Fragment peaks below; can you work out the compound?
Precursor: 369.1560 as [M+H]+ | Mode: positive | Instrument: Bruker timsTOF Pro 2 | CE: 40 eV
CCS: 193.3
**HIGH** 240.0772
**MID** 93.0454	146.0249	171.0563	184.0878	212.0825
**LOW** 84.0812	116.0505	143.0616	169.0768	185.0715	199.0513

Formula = C19H20N4O4
Smiles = Cc1nccc(C(=O)Nc2cccc(C(=O)N3CCCCC3C(=O)O)c2)n1
